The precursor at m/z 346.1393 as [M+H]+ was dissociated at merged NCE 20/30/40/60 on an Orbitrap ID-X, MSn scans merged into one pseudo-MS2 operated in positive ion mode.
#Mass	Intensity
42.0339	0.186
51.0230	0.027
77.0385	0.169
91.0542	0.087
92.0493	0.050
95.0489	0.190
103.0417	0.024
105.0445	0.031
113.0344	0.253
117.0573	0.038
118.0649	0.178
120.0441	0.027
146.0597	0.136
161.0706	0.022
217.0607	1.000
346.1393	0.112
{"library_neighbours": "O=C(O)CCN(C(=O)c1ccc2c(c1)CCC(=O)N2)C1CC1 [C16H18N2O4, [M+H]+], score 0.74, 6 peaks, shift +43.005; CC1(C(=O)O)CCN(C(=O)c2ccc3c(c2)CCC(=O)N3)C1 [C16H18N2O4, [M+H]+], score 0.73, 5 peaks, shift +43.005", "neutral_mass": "345.1325", "formula": "C17H19N3O5", "smiles": "CC1(c2cccc(C(=O)N3CC4COCC(C3)O4)c2)NC(=O)NC1=O"}
